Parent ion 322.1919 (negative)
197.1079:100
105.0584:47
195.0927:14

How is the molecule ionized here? [M-H]-. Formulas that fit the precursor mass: C12H29N5O3S (+0.2 ppm), C20H25N3O (-1.8 ppm), C15H25F4N3 (+2.2 ppm), C13H22FN9 (+3.0 ppm), C14H30ClN3O3 (+5.0 ppm); 7 CHNOPSFCl formulas within 5 ppm. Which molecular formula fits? C20H25N3O. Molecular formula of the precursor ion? C20H24N3O-. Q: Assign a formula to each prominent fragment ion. 197.1079 C13H13N2-; 195.0927 C13H11N2-; 105.0584 C7H7N-. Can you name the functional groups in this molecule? urea; benzene ring; pyridine. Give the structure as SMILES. O=C(Nc1cccc(CCc2ccccn2)c1)NC1CCCCC1. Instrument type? Orbitrap ID-X, MSn scans merged into one pseudo-MS2. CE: stepped or merged NCE 20/30/40/60.
